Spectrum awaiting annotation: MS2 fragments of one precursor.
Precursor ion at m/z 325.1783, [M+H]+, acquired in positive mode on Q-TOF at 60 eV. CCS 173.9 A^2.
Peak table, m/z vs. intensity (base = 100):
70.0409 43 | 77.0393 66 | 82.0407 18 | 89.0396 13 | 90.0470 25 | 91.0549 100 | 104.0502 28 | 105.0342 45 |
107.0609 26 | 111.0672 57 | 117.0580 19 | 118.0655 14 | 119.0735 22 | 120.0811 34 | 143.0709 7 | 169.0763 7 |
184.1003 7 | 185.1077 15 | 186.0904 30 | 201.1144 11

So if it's [M+H]+, the molecule itself is 325.1783 - 1.0073 = 324.1710 Da.
Got 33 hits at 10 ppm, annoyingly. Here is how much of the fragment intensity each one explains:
C14H21FN6O2 +0.1 ppm, 99%
C15H25N4O2P -1.5 ppm, 99%
C17H20N6O +3.6 ppm, 99%
Coverage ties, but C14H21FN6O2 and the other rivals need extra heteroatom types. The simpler C17H20N6O is right (+3.6 ppm; RDBE 11).
Product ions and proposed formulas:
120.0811 C8H10N+, loss of C9H11N5O
111.0672 C4H7N4+, loss of C13H14N2O
105.0342 C7H5O+, loss of C10H16N6; benzoyl
104.0502 C7H6N+, loss of C10H15N5O
91.0549 C7H7+, loss of C10H14N6O; benzyl/tropylium
77.0393 C6H5+, loss of C11H16N6O; phenyl
70.0409 C2H4N3+, loss of C15H17N3O
Result: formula C17H20N6O, SMILES Cc1cc(C)n(Cc2ccc(C(=O)N(C)Cc3nnc[nH]3)cc2)n1
